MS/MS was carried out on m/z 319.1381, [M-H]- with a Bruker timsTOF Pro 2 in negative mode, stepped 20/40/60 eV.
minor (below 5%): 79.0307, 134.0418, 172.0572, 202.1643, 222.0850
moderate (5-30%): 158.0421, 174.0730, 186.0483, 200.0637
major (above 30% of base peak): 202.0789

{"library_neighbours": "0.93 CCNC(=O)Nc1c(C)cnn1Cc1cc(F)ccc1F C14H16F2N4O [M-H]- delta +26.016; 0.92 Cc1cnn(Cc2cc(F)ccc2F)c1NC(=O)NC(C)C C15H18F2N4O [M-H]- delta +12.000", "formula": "C16H18F2N4O", "groups": "urea, benzene ring, pyrazole, aryl fluoride", "smiles": "Cc1cnn(Cc2cc(F)ccc2F)c1NC(=O)NCC1CC1", "name": "3-(cyclopropylmethyl)-1-{1-[(2,5-difluorophenyl)methyl]-4-methyl-1H-pyrazol-5-yl}urea"}
